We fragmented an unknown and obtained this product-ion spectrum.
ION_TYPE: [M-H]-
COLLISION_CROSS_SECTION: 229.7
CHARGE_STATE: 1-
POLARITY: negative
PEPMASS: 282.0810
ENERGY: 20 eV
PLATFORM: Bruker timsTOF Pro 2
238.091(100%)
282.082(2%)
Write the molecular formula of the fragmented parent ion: C13H16NO4S-. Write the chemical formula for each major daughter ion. 238.091 C12H16NO2S-. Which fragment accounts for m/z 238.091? C12H16NO2S-. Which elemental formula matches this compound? C13H17NO4S. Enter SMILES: O=C(O)CC1CCCCN1S(=O)(=O)c1ccccc1.
